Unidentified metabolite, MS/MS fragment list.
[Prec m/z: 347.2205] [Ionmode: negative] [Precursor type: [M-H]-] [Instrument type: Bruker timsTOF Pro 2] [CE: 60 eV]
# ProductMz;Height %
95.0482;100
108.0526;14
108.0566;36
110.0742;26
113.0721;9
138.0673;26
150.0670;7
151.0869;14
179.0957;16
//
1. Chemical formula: C17H28N6O2
2. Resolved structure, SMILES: CCN1CCN(C2CCN(CC(=O)Nc3cc(C)nn3C)CC2)C1=O
